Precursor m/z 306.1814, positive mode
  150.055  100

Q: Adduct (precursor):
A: [M+H]+
Q: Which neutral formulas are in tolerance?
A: C16H23N3O3 (+0.6 ppm), C14H25F2N3S (+1.3 ppm), C9H23N9OS (-1.7 ppm), C14H28NO4P (-4.8 ppm); 8 CHNOPSFCl formulas within 5 ppm
Q: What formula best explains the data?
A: C16H23N3O3
Q: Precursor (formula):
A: C16H24N3O3+
Q: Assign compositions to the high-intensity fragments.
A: 150.055 C8H8NO2+
Q: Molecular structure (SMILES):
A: O=C1NCCN(C(=O)Cn2ccc(C)cc2=O)C1CC(C)C
Q: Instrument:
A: Orbitrap ID-X
Q: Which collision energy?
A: 15% (normalized)
